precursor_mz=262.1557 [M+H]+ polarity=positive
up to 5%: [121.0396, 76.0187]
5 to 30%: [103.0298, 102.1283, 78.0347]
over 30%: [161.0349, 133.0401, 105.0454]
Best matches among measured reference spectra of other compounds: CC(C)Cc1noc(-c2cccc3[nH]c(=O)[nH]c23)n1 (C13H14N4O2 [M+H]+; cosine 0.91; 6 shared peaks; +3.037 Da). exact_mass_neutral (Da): 261.1477. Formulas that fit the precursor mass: C7H19N9S (0.0 ppm), C14H19N3O2 (+2.7 ppm), C12H24NO3P (-3.7 ppm), C13H24ClNO2 (-4.3 ppm), C9H19F4N3O (+7.7 ppm); 8 CHNOPSFCl formulas within 10 ppm. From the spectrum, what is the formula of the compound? C14H19N3O2. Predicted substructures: amide; nitrile; pyridine. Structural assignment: N#Cc1ccc(=O)n(CC(=O)N(C(C)C)C(C)C)c1. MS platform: Bruker timsTOF Pro 2. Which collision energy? 20/40/60 eV combined.
